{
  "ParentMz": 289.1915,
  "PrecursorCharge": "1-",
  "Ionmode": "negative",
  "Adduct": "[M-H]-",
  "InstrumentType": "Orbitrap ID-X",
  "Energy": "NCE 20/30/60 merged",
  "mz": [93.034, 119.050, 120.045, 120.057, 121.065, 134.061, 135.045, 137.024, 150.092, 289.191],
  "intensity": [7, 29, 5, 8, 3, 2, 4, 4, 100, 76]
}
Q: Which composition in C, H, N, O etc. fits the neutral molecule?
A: C17H26N2O2
Q: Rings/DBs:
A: 6
Q: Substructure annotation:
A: phenol, urea, benzene ring
Q: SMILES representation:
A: CC(c1cccc(O)c1)N(C)C(=O)NC1CCCCCC1
